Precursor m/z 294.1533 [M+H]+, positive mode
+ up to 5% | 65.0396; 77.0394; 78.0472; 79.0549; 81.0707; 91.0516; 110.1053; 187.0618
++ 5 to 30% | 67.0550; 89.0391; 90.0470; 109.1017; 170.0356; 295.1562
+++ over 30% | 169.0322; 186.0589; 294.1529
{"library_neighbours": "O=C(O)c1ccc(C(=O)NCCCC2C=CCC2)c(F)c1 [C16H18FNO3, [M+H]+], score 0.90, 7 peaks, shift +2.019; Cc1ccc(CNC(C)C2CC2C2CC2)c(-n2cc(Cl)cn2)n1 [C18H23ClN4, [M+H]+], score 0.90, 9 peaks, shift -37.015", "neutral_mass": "293.1449", "formula": "C16H23NO2S", "precursor_ion": "C16H24NO2S+", "smiles": "CS(=O)(=O)c1cccc(CNC2CC3CCC(C3)C2)c1", "instrument": "Bruker timsTOF Pro 2", "collision_energy": "20/40/60 eV combined", "ccs": "176.3"}
